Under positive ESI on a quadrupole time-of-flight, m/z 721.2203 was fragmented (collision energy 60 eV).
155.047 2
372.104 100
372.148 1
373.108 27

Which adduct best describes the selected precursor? [2M+Na]+
Give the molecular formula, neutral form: C16H14F3N5O
Total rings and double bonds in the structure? 11
Suggested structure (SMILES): O=C(NCC(F)(F)F)c1ccccc1NCc1cn2cccnc2n1
